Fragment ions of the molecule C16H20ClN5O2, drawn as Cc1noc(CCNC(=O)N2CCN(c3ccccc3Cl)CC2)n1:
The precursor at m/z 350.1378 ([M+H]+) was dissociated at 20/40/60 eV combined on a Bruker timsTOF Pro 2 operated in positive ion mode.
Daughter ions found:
+++ >30%: 154.042 197.085
++ 5-30%: 118.066 119.073 181.053 223.064
+ <5%: 138.011 140.027 154.061 194.061 195.069
